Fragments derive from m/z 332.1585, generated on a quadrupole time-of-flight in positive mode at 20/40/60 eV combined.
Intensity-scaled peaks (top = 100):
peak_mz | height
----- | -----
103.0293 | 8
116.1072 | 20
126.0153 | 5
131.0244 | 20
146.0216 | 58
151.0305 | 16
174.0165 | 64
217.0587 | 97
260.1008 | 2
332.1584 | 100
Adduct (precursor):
[M+H]+
What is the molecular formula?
C15H20F3N3O2
Compound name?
N-[2-(2,2-dimethylmorpholin-4-yl)ethyl]-4-(trifluoromethyl)pyridine-3-carboxamide
Structure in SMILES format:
CC1(C)CN(CCNC(=O)c2cnccc2C(F)(F)F)CCO1
